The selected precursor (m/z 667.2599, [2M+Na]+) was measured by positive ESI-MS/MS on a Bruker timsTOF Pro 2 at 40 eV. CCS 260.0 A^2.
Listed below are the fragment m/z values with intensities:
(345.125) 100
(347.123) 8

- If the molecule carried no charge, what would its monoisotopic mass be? 322.1351
- What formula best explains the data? C16H22N2O3S
- Precursor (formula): C32H44N4NaO6S2+
